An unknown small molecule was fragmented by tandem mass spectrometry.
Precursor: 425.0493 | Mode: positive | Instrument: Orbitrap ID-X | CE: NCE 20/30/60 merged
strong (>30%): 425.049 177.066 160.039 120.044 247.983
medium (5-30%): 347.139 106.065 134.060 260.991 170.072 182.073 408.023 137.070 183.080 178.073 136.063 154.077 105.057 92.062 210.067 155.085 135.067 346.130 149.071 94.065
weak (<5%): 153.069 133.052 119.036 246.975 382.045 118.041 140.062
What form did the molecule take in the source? [M+H]+. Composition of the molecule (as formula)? C21H17BrN2O3. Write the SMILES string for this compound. C(=O)(COc1ccc(-c2ccccc2)cc1Br)Nc1ccc(C(N)=O)cc1.
